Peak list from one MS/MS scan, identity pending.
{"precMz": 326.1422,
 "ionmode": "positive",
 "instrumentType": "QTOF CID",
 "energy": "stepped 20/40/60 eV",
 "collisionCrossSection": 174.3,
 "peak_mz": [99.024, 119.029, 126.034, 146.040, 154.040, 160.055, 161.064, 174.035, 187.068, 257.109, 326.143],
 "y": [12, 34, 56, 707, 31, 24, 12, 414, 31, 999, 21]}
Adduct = [M+H]+
Formula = C17H16FN5O
Smiles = O=C(c1cnc2ccc(F)cc2c1)N1CCCC1Cn1ccnn1
